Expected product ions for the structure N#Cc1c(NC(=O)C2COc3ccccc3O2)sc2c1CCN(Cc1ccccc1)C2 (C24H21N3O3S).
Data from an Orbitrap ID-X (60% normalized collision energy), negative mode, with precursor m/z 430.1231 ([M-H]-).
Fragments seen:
93.0339	0.61 C6H5O-
109.0289	0.05 C6H5O2-
121.0288	1.00 C7H5O2-
149.0229	0.07
150.0249	0.07 C7H6N2S-
161.0170	0.09 C8H5N2S-
203.0275	0.03 C10H7N2OS-
311.0487	0.05 C16H11N2O3S-
